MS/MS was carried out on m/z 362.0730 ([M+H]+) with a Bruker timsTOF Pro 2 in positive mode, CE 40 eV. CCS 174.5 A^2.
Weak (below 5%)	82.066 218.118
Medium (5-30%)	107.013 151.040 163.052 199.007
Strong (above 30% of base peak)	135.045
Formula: C14H19NO6S2
Precursor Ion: C14H20NO6S2+
Fragments: 199.007 C8H7O4S+, 135.045 C8H7O2+, 107.013 C6H3O2+
Name: 1-(2,3-dihydro-1,4-benzodioxine-6-sulfonyl)-4-methanesulfonylpiperidine
Smiles: CS(=O)(=O)C1CCN(S(=O)(=O)c2ccc3c(c2)OCCO3)CC1
